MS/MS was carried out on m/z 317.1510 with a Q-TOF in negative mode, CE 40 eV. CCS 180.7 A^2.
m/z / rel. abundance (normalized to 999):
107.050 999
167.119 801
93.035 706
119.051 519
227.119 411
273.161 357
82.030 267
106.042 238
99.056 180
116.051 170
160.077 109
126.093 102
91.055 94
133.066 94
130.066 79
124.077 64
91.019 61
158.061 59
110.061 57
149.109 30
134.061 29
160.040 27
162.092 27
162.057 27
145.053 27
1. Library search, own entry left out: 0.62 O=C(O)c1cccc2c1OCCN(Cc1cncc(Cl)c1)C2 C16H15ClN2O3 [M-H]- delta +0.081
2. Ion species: [M-H]-
3. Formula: C17H22N2O4
4. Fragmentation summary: 167.119 C9H15N2O-, 107.050 C7H7O-, 93.035 C6H5O-
5. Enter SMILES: c12cccc(C(=O)O)c1OCCN(CC(=O)N1CCCCC1)C2
